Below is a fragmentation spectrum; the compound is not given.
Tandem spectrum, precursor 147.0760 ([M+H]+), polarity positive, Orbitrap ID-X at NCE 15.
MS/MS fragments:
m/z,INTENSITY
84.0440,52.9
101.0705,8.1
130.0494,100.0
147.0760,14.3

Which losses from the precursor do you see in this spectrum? H3N (ammonia) to 130.0494, CH2O2 (formic acid (or H2O + CO)) to 101.0705
Best-fit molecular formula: C5H10N2O3
Common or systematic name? glutamine
What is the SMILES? NC(=O)CCC(N)C(=O)O
